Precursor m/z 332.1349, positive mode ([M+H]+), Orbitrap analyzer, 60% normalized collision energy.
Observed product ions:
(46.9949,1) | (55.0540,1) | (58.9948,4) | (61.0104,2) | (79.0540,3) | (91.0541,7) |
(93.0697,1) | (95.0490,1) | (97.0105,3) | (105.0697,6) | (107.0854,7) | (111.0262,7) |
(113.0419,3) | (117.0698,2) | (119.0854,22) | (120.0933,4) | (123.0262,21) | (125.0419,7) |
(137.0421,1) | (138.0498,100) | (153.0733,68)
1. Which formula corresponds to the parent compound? C15H25NO3S2
2. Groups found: alcohol; secondary amine; thiophene
3. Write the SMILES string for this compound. CC(C)(C)c1ccc(CNCC2(O)CCS(=O)(=O)CC2)s1
